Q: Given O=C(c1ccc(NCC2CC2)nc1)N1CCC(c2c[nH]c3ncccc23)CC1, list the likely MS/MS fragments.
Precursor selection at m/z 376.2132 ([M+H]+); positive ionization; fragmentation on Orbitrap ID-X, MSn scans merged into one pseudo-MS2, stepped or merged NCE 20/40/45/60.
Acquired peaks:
| mass | rel. int. | Ion |
| ---: | ---: | ---: |
| 121.0396 | 100 | C6H5N2O+ |
| 66.0337 | 57 | C4H4N+ |
| 376.2125 | 45 | C22H26N5O+ |
| 175.0866 | 42 | C10H11N2O+ |
| 55.0541 | 19 | C4H7+ |
| 93.0447 | 11 | C5H5N2+ |
| 177.1023 | 11 | C10H13N2O+ |
| 322.1659 | 10 | C18H20N5O+ |
| 133.0395 | 9 | C7H5N2O+ |
| 78.0337 | 7 | C5H4N+ |
| 111.0552 | 5 |  |
| 51.0230 | 5 | C4H3+ |
